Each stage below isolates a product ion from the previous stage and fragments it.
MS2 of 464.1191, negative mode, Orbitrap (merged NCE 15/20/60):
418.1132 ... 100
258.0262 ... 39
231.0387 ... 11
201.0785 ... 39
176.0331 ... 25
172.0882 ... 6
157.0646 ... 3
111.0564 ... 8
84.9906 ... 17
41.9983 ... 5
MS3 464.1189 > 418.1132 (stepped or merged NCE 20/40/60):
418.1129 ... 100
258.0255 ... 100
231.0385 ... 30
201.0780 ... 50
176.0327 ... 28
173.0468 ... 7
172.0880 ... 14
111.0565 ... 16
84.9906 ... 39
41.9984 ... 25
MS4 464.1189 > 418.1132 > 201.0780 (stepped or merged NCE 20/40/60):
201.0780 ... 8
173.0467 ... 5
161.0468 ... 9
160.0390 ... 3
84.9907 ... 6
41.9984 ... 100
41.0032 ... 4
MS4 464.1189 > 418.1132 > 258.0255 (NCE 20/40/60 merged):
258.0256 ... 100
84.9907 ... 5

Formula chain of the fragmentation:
C20H17F3N5O5- -(CH2O2)-> C19H15F3N5O3- -(C9H6F3NO2)-> C10H9N4O-
Which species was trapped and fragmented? [M+HCOO]-
Top-ranked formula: C19H16F3N5O3
Connectivity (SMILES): c1(-c2cccnc2)nn(CC(=O)Nc2ccc(OC(F)(F)F)cc2)c(=O)n1C1CC1
